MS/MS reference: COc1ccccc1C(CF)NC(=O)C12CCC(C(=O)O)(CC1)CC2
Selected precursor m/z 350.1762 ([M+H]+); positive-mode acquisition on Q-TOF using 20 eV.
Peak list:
105.070|107,
133.065|35,
153.071|1000,
153.091|357,
181.086|200,
198.113|156,
242.119|45,
330.169|117,
350.177|254
Collision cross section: 183.3
